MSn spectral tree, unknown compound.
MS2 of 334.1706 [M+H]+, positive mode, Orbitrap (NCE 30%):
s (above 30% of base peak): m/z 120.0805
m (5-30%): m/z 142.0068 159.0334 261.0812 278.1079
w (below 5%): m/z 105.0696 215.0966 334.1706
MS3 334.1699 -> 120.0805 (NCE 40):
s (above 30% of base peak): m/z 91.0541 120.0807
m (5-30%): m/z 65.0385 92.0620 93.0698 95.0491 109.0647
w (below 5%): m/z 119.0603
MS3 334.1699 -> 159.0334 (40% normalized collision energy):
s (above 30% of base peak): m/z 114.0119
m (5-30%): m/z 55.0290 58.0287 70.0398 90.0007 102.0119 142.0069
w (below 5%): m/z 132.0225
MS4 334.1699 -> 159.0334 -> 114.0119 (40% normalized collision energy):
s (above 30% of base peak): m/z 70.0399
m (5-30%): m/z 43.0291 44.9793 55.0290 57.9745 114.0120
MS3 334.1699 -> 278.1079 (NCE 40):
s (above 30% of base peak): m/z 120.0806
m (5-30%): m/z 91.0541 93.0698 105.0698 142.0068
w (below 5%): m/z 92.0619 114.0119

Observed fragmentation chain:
C16H24N5OS+ -(C8H14N4OS)-> C8H10N+
C16H24N5OS+ -(C12H17N)-> C4H7N4OS+ -(CH3NO)-> C3H4N3S+
C16H24N5OS+ -(C4H8)-> C12H16N5OS+
FORMULA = C16H23N5OS
SMILES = Cc1ccc(CNn2cnnc2SCC(=O)NC(C)(C)C)cc1
